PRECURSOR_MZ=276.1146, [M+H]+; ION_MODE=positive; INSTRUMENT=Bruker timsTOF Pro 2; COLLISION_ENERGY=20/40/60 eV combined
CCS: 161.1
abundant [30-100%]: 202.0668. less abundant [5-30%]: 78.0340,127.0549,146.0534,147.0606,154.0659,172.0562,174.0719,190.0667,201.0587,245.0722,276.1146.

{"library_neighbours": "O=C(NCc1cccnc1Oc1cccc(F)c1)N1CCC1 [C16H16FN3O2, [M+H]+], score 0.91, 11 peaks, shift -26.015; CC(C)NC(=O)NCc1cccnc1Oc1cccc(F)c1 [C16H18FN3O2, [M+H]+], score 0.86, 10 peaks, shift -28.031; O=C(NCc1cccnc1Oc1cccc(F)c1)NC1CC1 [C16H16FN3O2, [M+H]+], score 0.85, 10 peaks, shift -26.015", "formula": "C14H14FN3O2", "fragments": "202.0668 C12H9FNO+; 190.0667 C11H9FNO+; 174.0719 C11H9FN+", "groups": "urea, benzene ring, pyridine, aryl fluoride", "name": "1-{[2-(3-fluorophenoxy)pyridin-3-yl]methyl}-3-methylurea", "smiles": "c1(Oc2cccc(F)c2)ncccc1CNC(=O)NC"}
